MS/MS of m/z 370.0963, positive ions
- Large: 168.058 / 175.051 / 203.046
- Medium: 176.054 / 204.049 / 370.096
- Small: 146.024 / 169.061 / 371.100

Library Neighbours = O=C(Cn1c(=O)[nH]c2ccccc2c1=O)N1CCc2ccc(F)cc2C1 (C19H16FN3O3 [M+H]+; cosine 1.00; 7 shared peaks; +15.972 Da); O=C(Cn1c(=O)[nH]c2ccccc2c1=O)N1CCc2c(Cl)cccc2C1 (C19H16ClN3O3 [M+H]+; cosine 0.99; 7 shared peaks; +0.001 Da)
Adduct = [M+H]+
Formula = C19H16ClN3O3
Fragments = 203.046 C10H7N2O3+; 175.051 C9H7N2O2+; 168.058 C9H11ClN+; 146.024 C8H4NO2+
Smiles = O=C(Cn1c(=O)[nH]c2ccccc2c1=O)N1CCc2ccc(Cl)cc2C1
Instrument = Bruker timsTOF Pro 2
Collision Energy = 20 eV
Ccs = 185.4
